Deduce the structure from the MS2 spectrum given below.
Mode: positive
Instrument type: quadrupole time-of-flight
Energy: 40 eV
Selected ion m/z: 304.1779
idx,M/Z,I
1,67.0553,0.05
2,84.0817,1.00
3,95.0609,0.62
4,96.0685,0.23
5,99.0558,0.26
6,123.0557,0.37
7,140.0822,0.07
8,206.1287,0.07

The [M+H]+ assignment implies a neutral mass of 304.1779 - 1.0073 = 303.1706 Da.
formula_candidates=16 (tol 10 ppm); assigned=C15H21N5O2; error=+3.6 ppm; rdbe=8
Key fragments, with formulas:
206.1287 C11H16N3O+, loss of C4H6N2O
140.0822 C6H10N3O+, loss of C9H12N2O
123.0557 C6H7N2O+, loss of C9H15N3O
99.0558 C4H7N2O+, loss of C11H15N3O
96.0685 C5H8N2+, loss of C10H14N3O2
95.0609 C5H7N2+, loss of C10H15N3O2
84.0817 C5H10N+, loss of C10H12N4O2
67.0553 C5H7+, loss of C10H15N5O2
Substructure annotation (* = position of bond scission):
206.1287 *C1CCCC1NC(=O)Cc1ccnn1C
140.0822 *NC(=O)Cc1ccnn1C
123.0557 *C(=O)Cc1ccnn1C
99.0558 *Oc1cnn(C)c1
The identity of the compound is Cn1cc(OC2CCCC2NC(=O)Cc2ccnn2C)cn1, formula C15H21N5O2.
